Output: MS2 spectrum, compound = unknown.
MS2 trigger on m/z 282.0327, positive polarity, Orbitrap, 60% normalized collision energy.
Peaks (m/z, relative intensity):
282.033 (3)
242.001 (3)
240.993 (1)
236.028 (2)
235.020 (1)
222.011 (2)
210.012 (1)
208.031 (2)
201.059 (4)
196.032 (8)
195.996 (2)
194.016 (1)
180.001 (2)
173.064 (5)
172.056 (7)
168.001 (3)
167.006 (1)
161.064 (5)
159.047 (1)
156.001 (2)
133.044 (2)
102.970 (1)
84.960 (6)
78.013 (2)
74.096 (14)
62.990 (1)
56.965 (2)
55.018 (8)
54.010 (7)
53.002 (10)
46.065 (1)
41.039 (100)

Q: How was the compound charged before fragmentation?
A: [M+H]+
Q: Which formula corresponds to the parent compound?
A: C13H9ClFNO3
Q: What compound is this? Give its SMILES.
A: O=C(O)c1cn(C2CC2)c2cc(Cl)c(F)cc2c1=O
